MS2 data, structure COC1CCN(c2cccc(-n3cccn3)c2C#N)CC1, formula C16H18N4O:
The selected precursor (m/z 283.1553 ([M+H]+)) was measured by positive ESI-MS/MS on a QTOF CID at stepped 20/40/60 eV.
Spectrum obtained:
strong (>30%): 197.083 [C11H9N4+] 251.130 [C15H15N4+]
medium (5-30%): 142.054 [C9H6N2+] 143.060 [C9H7N2+] 170.073 [C10H8N3+] 195.076 196.085 223.100 [C13H11N4+] 283.156 [C16H19N4O+]
weak (<5%): 224.116
Collision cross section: 164.8
